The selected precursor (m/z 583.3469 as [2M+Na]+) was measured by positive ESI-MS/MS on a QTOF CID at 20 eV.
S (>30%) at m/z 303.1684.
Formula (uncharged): C15H24N2O3. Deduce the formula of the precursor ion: C30H48N4NaO6+. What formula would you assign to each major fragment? 303.1684 C15H24N2NaO3+.
